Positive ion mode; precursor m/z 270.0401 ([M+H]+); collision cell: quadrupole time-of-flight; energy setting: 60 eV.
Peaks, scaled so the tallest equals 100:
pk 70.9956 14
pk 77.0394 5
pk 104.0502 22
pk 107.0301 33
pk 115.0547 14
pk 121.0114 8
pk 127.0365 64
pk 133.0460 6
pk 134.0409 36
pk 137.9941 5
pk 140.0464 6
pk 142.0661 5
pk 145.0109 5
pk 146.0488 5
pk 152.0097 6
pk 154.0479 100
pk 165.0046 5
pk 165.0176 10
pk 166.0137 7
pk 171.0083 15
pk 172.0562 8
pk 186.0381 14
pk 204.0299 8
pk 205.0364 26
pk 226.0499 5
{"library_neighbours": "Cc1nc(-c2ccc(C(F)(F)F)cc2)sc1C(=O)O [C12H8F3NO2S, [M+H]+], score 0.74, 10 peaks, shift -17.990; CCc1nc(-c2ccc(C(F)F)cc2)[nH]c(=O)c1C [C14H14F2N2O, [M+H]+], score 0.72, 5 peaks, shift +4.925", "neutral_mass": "269.0322", "formula": "C12H9F2NO2S", "precursor_ion": "C12H10F2NO2S+", "fragments": "226.0499 C11H10F2NS+, 127.0365 C7H5F2+", "smiles": "Cc1nc(-c2ccc(C(F)F)cc2)sc1C(=O)O"}
